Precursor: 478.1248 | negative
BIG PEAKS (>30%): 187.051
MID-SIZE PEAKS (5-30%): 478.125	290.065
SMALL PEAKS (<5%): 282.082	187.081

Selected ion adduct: [M-H]-
Monoisotopic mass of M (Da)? 479.1315
Possible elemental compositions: C11H27F5N7O2PS2 (-1.0 ppm), C19H21F4N3O7 (+1.1 ppm), C25H22FN3O4S (+1.2 ppm), C12H27ClF5N7OS2 (-1.3 ppm); 171 CHNOPSFCl formulas within 5 ppm
Candidate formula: C25H22FN3O4S
Annotate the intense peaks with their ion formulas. 290.065 C15H13FNO2S-; 187.051 C10H7N2O2-
What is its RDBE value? 16
What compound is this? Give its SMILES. CC1Cc2ccccc2N1S(=O)(=O)c1ccc(F)c(C(=O)Nc2ccc3c(c2)CCC(=O)N3)c1
Which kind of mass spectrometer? Orbitrap ID-X
CE: NCE 20
